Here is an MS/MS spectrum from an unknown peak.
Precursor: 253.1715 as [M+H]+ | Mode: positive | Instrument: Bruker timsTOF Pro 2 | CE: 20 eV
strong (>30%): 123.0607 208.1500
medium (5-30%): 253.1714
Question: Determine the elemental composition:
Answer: C14H21FN2O
Question: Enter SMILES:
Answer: Cc1ccc(F)cc1CNC(C(N)=O)C(C)(C)C
